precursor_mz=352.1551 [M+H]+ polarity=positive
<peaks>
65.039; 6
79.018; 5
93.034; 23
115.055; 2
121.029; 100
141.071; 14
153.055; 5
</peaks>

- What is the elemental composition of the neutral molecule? C21H21NO4
- How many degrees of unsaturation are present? 12
- Write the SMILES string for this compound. COC(=O)c1cc(CN(C)C(=O)Cc2ccc3ccccc3c2)oc1C
- MS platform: Bruker timsTOF Pro 2
- Collision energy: 60 eV
- CCS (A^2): 191.4
